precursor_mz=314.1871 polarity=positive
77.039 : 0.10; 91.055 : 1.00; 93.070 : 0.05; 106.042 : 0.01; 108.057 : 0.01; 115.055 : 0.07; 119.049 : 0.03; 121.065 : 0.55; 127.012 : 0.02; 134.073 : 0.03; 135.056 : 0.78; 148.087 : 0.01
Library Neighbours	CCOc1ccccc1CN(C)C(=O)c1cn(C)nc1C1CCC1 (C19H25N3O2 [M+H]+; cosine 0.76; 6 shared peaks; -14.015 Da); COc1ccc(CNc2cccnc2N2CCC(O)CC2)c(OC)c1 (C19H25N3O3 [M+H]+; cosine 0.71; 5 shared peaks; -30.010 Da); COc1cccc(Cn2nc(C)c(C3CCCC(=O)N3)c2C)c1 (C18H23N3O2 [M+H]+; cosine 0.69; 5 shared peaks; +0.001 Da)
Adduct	[M+H]+
Formula	C18H23N3O2
Fragments	135.056 C7H7N2O+; 121.065 C8H9O+; 91.055 C7H7+
Rdbe	9
Groups	amide; methoxy; benzene ring; pyrazole
Smiles	COc1ccccc1CC(C)N(C)C(=O)c1cc2n(n1)CCC2
Instrument	Bruker timsTOF Pro 2
Collision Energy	60 eV
Ccs	169.0
